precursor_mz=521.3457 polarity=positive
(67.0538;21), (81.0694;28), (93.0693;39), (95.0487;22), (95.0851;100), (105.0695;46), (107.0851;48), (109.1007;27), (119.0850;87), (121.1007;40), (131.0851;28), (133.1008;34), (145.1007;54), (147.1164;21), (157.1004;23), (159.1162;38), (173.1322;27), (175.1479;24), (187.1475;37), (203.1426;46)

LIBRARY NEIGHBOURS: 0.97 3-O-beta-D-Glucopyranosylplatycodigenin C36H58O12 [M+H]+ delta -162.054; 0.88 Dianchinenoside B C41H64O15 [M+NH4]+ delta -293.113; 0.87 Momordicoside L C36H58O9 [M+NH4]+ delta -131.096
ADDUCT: [M+H]+
CANDIDATE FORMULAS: C26H50ClFN4OS (+1.2 ppm), C17H46FN10O5P (+1.9 ppm), C24H41FN10O2 (-2.6 ppm), C30H48O7 (-3.0 ppm); 54 CHNOPSFCl formulas within 5 ppm
FORMULA: C30H48O7
FRAGMENTS: 203.1426 C14H19O+; 145.1007 C11H13+; 121.1007 C9H13+; 119.0850 C9H11+; 107.0851 C8H11+; 105.0695 C8H9+; 95.0851 C7H11+; 93.0693 C7H9+
NP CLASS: Terpenoids > Triterpenoids
SMILES: CC1(C)CCC2(C(=O)O)C(O)CC3(C)C(=CCC4C5(C)CC(O)C(O)C(CO)(CO)C5CCC43C)C2C1
NAME: Platicodigenin
MAIN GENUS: Platycodon
INSTRUMENT: Orbitrap ID-X
COLLISION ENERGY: NCE 60%
